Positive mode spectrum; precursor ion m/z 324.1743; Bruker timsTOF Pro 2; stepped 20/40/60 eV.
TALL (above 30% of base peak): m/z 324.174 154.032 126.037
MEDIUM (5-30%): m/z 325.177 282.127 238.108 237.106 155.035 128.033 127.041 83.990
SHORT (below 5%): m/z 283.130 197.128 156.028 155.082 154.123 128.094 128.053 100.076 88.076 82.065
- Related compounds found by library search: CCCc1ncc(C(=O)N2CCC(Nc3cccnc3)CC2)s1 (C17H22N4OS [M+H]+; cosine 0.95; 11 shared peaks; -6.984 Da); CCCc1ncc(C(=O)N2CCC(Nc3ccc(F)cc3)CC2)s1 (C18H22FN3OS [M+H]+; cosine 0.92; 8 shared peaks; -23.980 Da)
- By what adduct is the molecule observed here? [M+H]+
- What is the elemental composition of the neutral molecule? C16H25N3O2S
- Assign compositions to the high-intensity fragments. 282.127 C13H20N3O2S+; 237.106 C12H17N2OS+; 154.032 C7H8NOS+; 126.037 C6H8NS+; 83.990 C3H2NS+
- Connectivity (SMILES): CC1CN(C(=O)c2cnc(CCC)s2)CC1N1CCOCC1
- Proper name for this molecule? 4-[4-methyl-1-(2-propyl-1,3-thiazole-5-carbonyl)pyrrolidin-3-yl]morpholine
